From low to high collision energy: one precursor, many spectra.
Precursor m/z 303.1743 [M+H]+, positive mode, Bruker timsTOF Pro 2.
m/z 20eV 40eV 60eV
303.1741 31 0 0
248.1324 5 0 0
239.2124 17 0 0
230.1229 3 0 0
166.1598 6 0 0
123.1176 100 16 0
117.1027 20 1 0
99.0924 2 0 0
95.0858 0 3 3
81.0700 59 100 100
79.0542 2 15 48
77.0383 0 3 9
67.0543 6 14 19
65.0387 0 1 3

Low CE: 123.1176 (C9H15+) most intense. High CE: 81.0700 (C6H9+) most intense.
{"fragments": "123.1176 C9H15+, 117.1027 C5H13N2O+, 81.0700 C6H9+, 79.0542 C6H7+, 67.0543 C5H7+", "formula": "C14H26N2O3S", "smiles": "CCNC(=O)C(C)NS(=O)(=O)CC12CCC(CC1)CC2"}
